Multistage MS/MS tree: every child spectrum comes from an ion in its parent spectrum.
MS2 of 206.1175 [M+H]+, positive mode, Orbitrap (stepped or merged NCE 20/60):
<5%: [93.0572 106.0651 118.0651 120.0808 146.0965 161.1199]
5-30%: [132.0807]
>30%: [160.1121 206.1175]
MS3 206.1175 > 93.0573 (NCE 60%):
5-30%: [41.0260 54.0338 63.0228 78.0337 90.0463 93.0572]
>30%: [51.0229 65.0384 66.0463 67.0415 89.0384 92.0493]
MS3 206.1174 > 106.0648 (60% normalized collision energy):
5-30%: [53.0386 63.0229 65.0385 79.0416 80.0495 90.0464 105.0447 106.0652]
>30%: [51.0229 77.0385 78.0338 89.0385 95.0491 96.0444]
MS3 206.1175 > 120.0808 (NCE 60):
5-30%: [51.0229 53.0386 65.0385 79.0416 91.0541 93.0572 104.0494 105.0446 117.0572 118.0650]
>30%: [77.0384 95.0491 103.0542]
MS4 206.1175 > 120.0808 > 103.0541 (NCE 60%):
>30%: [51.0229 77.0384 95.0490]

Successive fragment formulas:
C12H16NO2+ -(C6H9O2)-> C6H7N+
C12H16NO2+ -(C5H8O2)-> C7H8N+
C12H16NO2+ -(C4H6O2)-> C8H10N+ -(H3N)-> C8H7+
Question: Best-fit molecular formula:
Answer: C12H15NO2
Question: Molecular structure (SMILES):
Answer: O=C(O)C1(c2cccnc2)CCCCC1
